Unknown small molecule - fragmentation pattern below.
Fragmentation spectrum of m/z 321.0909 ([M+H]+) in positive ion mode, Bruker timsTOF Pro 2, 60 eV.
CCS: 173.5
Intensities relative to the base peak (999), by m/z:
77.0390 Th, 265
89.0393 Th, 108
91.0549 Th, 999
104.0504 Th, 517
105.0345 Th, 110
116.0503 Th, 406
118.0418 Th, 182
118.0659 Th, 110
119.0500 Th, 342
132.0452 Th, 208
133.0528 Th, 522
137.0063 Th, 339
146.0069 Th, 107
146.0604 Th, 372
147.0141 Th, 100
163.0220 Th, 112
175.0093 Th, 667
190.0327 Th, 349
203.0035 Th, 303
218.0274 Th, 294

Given [M+H]+, one obtains M = 321.0909 - 1.0073 = 320.0836 Da.
10 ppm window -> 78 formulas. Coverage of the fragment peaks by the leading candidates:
C13H10F2N6O2 +0.9 ppm, 95%
C15H16N2O4S +1.7 ppm, 100%
C10H11F3N6O3 -2.7 ppm, 95%
On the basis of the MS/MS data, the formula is C15H16N2O4S (+1.7 ppm; 9 rings and double bonds).
Working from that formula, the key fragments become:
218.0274 C11H8NO2S+, loss of C4H9NO2
203.0035 C10H5NO2S+, loss of C5H12NO2
190.0327 C10H8NOS+, loss of C5H9NO3
175.0093 C9H5NOS+, loss of C6H12NO3
105.0345 C7H5O+, loss of C8H12N2O3S
91.0549 C7H7+, loss of C8H10N2O4S
77.0390 C6H5+, loss of C9H12N2O4S; phenyl
Fragments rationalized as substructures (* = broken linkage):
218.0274 *C(=O)c1csc(-c2ccccc2OC)n1
203.0035 *Oc1ccccc1-c1nc(C(*)=O)cs1
190.0327 *c1csc(-c2ccccc2OC)n1
175.0093 *Oc1ccccc1-c1nc(*)cs1
Annotation: COC(=O)CCNC(=O)c1csc(-c2ccccc2OC)n1, C15H16N2O4S
